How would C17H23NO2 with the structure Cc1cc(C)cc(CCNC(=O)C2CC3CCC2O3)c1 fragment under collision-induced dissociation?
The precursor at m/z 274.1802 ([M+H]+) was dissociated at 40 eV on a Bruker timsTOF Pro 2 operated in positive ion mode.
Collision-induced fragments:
- Major: 133.102
- Moderate: 77.039, 79.054, 81.033, 91.054, 97.065, 105.070, 131.086
